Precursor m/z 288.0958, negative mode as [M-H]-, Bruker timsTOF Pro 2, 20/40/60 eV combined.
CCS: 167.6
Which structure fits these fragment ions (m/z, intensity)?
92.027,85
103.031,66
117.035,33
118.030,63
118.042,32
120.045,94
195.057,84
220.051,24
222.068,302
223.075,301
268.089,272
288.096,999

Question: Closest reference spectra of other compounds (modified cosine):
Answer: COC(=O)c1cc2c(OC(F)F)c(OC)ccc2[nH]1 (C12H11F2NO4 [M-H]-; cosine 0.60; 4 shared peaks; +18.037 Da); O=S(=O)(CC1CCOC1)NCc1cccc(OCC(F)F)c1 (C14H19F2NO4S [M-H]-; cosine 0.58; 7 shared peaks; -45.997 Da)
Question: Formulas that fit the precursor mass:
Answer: C15H13F2N3O (+1.4 ppm), C8H21FN3O3PS (+1.9 ppm), C12H14F3N3O2 (-2.5 ppm), C14H18ClF2NO (-4.9 ppm), C8H18F2N3O4P (+9.6 ppm); 31 CHNOPSFCl formulas within 10 ppm
Question: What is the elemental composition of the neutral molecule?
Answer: C15H13F2N3O
Question: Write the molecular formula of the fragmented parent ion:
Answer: C15H12F2N3O-
Question: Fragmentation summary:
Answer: 268.089 C15H11FN3O-, 223.075 C13H9N3O-, 222.068 C13H8N3O-, 195.057 C12H7N2O-, 120.045 C7H6NO-
Question: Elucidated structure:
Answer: N#Cc1ccnc(NCc2cccc(OCC(F)F)c2)c1
